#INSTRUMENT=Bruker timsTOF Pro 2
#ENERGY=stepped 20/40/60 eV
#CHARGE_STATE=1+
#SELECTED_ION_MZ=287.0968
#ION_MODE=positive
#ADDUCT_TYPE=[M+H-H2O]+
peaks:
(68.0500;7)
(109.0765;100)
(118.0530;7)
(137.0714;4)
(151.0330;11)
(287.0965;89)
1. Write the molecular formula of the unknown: C11H17FN4O3S
2. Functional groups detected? amide, sulfonamide, pyrrolidine, pyrazole
3. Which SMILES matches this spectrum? C(N)(=O)C1CC(F)CN1S(=O)(=O)c1c(C)nn(C)c1C
4. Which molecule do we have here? (2S,4R)-4-fluoro-1-[(1,3,5-trimethyl-1H-pyrazol-4-yl)sulfonyl]pyrrolidine-2-carboxamide
